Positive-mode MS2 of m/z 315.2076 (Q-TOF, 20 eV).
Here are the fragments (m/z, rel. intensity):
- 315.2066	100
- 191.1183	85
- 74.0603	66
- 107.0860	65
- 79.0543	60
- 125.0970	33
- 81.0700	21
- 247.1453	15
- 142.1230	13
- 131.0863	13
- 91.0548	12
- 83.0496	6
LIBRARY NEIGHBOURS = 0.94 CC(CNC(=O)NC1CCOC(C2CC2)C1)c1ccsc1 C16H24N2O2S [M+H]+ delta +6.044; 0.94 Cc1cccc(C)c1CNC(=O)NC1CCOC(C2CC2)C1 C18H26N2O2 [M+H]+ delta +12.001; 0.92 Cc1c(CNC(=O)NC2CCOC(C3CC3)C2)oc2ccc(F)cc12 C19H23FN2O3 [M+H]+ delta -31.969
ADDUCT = [M+H]+
NEUTRAL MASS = 314.1994
CANDIDATE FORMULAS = C10H28FN6O2P (+2.5 ppm), C19H26N2O2 (+2.8 ppm), C16H27F5 (-9.4 ppm); 19 CHNOPSFCl formulas within 10 ppm
FORMULA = C19H26N2O2
FRAGMENTS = 247.1453 C14H19N2O2+; 191.1183 C11H15N2O+; 142.1230 C8H16NO+; 125.0970 C8H13O+; 107.0860 C8H11+; 81.0700 C6H9+; 79.0543 C6H7+; 74.0603 C3H8NO+
RDBE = 8
SMILES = O=C(NCc1ccc2c(c1)CCC2)NC1CCOC(C2CC2)C1
